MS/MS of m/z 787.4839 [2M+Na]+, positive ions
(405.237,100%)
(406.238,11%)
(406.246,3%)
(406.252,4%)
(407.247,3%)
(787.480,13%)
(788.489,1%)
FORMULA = C21H30N6O
FRAGMENTS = 405.237 C21H30N6NaO+
RDBE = 10
INSTRUMENT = Bruker timsTOF Pro 2
COLLISION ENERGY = 20 eV
CCS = 277.2
